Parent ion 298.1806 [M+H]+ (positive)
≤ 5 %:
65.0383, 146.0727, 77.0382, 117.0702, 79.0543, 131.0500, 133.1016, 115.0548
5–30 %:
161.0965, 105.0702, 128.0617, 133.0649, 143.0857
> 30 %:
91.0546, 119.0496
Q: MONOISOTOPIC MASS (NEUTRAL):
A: 297.1729
Q: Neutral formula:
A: C19H23NO2
Q: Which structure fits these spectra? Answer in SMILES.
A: CC1(C)Cc2cc(CNCc3ccccc3CO)ccc2O1
Q: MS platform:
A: Bruker timsTOF Pro 2
Q: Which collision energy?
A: 60 eV
Q: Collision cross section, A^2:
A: 178.9
